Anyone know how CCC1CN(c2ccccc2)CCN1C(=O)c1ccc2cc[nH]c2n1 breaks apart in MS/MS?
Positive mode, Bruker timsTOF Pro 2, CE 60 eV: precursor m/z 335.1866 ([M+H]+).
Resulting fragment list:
90.0349 63 C6H4N+
117.0454 999 C7H5N2+
135.0562 23
144.0563 70 C8H6N3+
